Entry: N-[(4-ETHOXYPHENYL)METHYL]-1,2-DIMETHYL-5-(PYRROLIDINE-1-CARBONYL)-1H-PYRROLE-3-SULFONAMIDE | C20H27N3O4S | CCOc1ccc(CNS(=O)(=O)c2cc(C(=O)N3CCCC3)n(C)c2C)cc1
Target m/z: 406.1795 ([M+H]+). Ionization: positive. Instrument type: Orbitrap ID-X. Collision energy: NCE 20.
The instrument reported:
Big peaks, over 30%:
135.0802 [C9H11O+] 255.0796 [C11H15N2O3S+] 335.1058 [C16H19N2O4S+] 353.1159 406.1786 [C20H28N3O4S+]
Mid-size peaks, 5 to 30%:
98.0598 [C5H8NO+] 142.0320 [C6H8NOS+] 158.0269 [C6H8NO2S+] 193.1333 [C11H17N2O+] 215.0486 [C8H11N2O3S+] 229.1005 [C10H17N2O2S+] 284.1064 [C12H18N3O3S+]
